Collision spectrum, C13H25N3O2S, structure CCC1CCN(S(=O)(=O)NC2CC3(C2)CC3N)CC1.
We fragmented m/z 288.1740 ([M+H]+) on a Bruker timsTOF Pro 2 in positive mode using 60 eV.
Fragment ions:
65.0391 5
67.0418 4
67.0544 11
68.0502 10
70.0655 8
77.0387 100
78.0348 6
79.0543 18
80.0496 96
81.0572 53
82.0659 6
93.0573 4
94.0655 28
96.0818 11
112.1122 5
114.1280 57
